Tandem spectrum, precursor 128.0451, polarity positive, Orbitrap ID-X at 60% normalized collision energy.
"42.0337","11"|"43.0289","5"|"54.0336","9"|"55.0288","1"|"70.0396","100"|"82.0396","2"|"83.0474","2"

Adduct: [M+H]+
Neutral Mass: 127.0382
Candidate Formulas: C4H5N3O2 (-2.8 ppm)
Formula: C4H5N3O2
Fragments: 70.0396 C2H4N3+
Smiles: O=C(O)Cn1ccnn1
